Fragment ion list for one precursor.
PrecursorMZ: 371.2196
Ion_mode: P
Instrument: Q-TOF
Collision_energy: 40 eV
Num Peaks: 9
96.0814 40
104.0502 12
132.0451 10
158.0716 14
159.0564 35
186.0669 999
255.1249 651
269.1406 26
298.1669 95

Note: [M+H]+ assumed; M = 371.2196 - 1.0073 = 370.2123 Da.
Accurate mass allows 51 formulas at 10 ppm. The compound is C19H26N6O2 (+1.6 ppm, 10 rings plus double bonds).
Key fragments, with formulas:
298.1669 C16H20N5O+, loss of C3H7NO
255.1249 C14H15N4O+, loss of C5H12N2O
186.0669 C10H8N3O+, loss of C9H19N3O
96.0814 C6H10N+, loss of C13H17N5O2
The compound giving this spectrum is N-{1-[(dimethylcarbamoyl)methyl]piperidin-4-yl}-3-methyl-4-(1H-1,2,4-triazol-1-yl)benzamide, C19H26N6O2, SMILES Cc1cc(C(=O)NC2CCN(CC(=O)N(C)C)CC2)ccc1-n1cncn1.
